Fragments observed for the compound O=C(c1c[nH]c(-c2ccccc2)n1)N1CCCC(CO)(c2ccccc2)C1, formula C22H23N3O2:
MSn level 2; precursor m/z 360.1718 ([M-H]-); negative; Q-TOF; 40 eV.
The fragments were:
142.054 2
143.062 73
170.048 3
186.067 46
198.068 3
212.083 5
330.161 100
360.171 3
Collision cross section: 188.2
